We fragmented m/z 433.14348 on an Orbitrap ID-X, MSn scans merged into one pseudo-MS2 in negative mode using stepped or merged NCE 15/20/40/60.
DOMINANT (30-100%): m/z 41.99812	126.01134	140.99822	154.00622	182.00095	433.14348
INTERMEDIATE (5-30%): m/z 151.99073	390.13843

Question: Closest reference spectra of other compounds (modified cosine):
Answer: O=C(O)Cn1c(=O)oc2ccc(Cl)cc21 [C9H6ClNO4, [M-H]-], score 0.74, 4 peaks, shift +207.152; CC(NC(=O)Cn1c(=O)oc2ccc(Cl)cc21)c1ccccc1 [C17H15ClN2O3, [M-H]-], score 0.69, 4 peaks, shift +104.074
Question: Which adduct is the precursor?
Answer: [M-H]-
Question: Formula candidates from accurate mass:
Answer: C16H25Cl2FN8O (-1.1 ppm), C14H23FN8O5S (+2.6 ppm), C21H24ClFN4O3 (-3.1 ppm), C18H27FN2O7S (-3.6 ppm), C24H25F3O2S (-4.6 ppm); 109 CHNOPSFCl formulas within 5 ppm
Question: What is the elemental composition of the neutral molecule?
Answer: C21H24ClFN4O3
Question: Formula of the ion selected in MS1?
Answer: C21H23ClFN4O3-
Question: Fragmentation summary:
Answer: 390.13843 C20H22ClFN3O2-; 154.00622 C7H5ClNO-; 151.99073 C7H3ClNO-; 126.01134 C6H5ClN-; 41.99812 CNO-
Question: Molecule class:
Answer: N-phenylureas
Question: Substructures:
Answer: amide; tertiary amine; urea; benzene ring; piperazine; aryl fluoride; aryl chloride
Question: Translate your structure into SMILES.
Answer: CC1CN(Cc2ccc(F)cc2)CCN1C(=O)COc1ccc(Cl)cc1NC(N)=O
